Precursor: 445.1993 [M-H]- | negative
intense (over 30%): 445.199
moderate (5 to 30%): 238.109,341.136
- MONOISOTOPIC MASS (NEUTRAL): 446.2066
- Identify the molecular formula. C24H26N6O3
- 2D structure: COc1cc(OC)cc(C(=O)NCCn2ncc3c(NCCc4ccccc4)ncnc32)c1
- Instrument: Orbitrap ID-X
- Energy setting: 20% (normalized)
